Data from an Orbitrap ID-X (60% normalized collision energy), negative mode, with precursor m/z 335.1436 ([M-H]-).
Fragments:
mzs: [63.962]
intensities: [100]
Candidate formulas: C17H24N2O3S (+0.3 ppm), C18H17FN6 (+3.0 ppm), C12H19F3N6O2 (-3.8 ppm), C19H25ClO3 (+4.9 ppm); 24 CHNOPSFCl formulas within 5 ppm
What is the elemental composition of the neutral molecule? C17H24N2O3S
What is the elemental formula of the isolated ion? C17H23N2O3S-
Key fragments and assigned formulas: 63.962 O2S-
What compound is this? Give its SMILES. O=C(NC(c1ccccc1)C1CCCC1)N1CCS(=O)(=O)CC1
